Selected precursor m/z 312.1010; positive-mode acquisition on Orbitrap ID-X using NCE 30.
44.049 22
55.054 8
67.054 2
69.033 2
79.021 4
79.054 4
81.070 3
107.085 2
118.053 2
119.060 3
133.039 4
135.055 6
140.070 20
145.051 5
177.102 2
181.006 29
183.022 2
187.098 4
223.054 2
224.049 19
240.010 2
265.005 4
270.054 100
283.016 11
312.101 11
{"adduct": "[M+H]+", "candidate_formulas": "C13H17N3O4S (-0.8 ppm), C11H11F2N7O2 (-1.6 ppm), C13H20ClF2NOS (+4.8 ppm); 23 CHNOPSFCl formulas within 5 ppm", "formula": "C13H17N3O4S", "groups": "carboxylic acid; sulfonamide; benzene ring; pyrazole", "smiles": "N(C(C)C(=O)O)S(=O)(=O)c1ccc2c(cnn2C(C)C)c1"}
